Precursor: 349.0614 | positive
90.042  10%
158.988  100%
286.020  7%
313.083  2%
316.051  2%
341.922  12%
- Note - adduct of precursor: [M+H]+
- What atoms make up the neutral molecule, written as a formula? C16H14Cl2N4O
- Functional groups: tertiary amine; benzene ring; pyridine; aryl chloride
- Give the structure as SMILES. CN(Cc1nc(-c2ccccn2)no1)Cc1ccc(Cl)cc1Cl
- MS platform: Bruker timsTOF Pro 2
- Energy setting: 20/40/60 eV combined
- Collision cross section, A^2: 244.8
